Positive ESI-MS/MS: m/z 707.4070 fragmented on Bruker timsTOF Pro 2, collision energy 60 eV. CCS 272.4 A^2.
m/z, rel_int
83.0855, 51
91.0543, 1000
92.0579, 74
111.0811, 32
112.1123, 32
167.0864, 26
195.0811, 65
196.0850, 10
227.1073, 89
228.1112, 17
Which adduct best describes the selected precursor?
[2M+H]+
Formula:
C22H27NO3
Structure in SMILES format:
COc1cc(CNC(=O)C2CCCCC2)ccc1OCc1ccccc1
What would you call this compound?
N-{[4-(benzyloxy)-3-methoxyphenyl]methyl}cyclohexanecarboxamide
